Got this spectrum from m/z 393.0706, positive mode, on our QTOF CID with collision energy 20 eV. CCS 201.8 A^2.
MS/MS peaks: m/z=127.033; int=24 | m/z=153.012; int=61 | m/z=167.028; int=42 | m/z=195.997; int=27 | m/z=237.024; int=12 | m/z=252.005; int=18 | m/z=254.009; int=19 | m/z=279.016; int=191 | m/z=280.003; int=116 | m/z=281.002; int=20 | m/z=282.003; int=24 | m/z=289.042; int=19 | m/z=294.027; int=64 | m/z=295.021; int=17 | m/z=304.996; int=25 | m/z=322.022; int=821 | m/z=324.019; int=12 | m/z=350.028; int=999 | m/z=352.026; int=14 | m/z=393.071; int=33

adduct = [M+H]+
formula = C16H14ClFN6OS
groups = amide, tertiary amine, benzene ring, thiazole, aryl fluoride, aryl chloride
smiles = CN1CCc2nc(NC(=O)c3cn(-c4cccc(Cl)c4F)nn3)sc2C1
